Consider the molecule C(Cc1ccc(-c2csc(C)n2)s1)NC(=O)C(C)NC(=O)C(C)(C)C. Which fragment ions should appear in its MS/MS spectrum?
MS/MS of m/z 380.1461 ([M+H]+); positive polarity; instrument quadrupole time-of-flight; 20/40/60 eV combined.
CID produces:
picco 380.1481: 0.147, picco 225.0530: 0.959, picco 208.0261: 1.000, picco 196.0261: 0.109, picco 166.9995: 0.070, picco 163.0454: 0.021, picco 156.1031: 0.143, picco 134.0194: 0.155, picco 128.1079: 0.148, picco 123.0271: 0.039
